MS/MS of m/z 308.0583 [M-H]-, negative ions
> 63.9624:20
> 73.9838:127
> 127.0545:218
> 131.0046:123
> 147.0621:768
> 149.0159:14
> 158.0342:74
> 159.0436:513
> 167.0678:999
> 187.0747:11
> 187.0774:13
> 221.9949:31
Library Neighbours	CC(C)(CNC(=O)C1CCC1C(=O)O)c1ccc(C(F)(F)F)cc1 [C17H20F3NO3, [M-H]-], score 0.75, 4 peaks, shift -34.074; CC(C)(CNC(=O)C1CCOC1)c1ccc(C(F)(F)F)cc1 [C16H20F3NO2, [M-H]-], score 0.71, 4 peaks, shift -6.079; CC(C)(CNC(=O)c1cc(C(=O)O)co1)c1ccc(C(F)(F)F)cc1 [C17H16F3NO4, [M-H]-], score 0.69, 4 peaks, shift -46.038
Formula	C12H14F3NO3S
Fragments	159.0436 C8H6F3-; 158.0342 C8H5F3-; 131.0046 C4H5NO2S-; 73.9838 C2H2OS-
Groups	amide, sulfone, benzene ring, trifluoromethyl
Smiles	CNC(=O)C(C)S(=O)(=O)Cc1cccc(C(F)(F)F)c1
Instrument	Bruker timsTOF Pro 2
Collision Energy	40 eV
Ccs	161.9
